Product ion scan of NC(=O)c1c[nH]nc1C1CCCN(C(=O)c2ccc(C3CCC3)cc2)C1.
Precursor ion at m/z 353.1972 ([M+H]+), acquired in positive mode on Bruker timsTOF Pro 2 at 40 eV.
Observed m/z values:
HIGH (above 30% of base peak): 131.050 159.081
MID (5-30%): 103.055
LOW (below 5%): 177.113
Collision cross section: 189.8
